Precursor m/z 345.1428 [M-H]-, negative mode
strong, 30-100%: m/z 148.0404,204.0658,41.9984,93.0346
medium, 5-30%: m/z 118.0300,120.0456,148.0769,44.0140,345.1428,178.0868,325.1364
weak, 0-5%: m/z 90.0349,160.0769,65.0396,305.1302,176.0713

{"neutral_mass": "346.1504", "candidate_formulas": "C22H22N2S (-0.8 ppm), C16H21F3N2O3 (-1.0 ppm), C19H20F2N2O2 (+2.3 ppm), C16H24ClF5 (+4.1 ppm), C19H23FN2OS (-4.1 ppm); 33 CHNOPSFCl formulas within 5 ppm", "formula": "C16H21F3N2O3", "fragments": "204.0658 C11H10NO3-; 148.0404 C8H6NO2-; 118.0300 C7H4NO-; 93.0346 C6H5O-; 41.9984 CNO-", "diagnostic_ions": "41.9984 = cyanate", "smiles": "FC(F)(F)C(NC(=O)NC1c2ccccc2OCC1CO)C(C)C", "instrument": "Orbitrap ID-X, MSn scans merged into one pseudo-MS2", "collision_energy": "NCE 15/20/40/60 merged"}
